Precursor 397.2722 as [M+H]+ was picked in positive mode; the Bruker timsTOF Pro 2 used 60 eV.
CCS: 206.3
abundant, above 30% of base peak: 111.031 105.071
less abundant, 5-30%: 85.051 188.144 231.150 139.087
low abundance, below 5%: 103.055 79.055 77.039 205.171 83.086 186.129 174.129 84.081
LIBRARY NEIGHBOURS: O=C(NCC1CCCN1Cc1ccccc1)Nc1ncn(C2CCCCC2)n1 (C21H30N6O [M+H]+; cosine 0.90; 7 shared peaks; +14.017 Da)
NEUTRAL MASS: 396.2638
FORMULA: C22H32N6O
FRAGMENTS: 231.150 C14H19N2O+, 188.144 C13H18N+, 111.031 C3H3N4O+, 105.071 C8H9+, 85.051 C2H5N4+
DIAGNOSTIC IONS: 77.039 = phenyl
GROUPS: tertiary amine, urea, benzene ring, pyrrolidine
SMILES: O=C(NCC1CCN(CCc2ccccc2)C1)Nc1ncn(C2CCCCC2)n1
